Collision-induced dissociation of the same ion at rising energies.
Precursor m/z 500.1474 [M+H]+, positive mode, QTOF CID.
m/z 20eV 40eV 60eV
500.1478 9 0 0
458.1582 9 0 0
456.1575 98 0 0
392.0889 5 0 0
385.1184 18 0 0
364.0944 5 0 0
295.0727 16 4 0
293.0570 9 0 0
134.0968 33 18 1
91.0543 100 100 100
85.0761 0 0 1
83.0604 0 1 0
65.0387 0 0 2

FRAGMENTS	456.1575 C21H25F3N3O3S+; 134.0968 C9H12N+; 91.0543 C7H7+
FORMULA	C22H24F3N3O5S
SMILES	CC(NC(=O)OCc1ccccc1)C(=O)N1CCN(S(=O)(=O)c2cccc(C(F)(F)F)c2)CC1
